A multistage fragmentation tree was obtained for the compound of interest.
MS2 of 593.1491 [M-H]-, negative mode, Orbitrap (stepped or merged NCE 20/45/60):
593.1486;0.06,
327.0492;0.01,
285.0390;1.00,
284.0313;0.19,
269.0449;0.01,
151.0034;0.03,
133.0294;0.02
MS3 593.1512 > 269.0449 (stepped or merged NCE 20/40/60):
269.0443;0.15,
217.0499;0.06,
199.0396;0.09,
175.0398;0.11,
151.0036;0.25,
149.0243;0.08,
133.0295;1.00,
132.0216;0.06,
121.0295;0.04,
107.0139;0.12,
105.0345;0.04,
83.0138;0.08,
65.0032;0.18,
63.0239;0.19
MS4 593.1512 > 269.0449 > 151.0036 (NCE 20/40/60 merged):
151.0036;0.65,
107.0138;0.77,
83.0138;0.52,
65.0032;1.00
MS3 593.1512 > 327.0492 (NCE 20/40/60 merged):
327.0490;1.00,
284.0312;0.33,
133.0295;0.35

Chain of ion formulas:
C27H29O15- -(C12H20O10)-> C15H9O5-
C27H29O15- -(C10H18O8)-> C17H11O7-
Question: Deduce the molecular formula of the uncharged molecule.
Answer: C27H30O15
Question: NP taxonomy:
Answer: Shikimates and Phenylpropanoids; Flavonoids
Question: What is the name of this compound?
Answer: Luteolin 7-rutinoside
Question: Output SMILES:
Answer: CC1OC(OCC2OC(Oc3cc(O)c4c(=O)cc(-c5ccc(O)c(O)c5)oc4c3)C(O)C(O)C2O)C(O)C(O)C1O
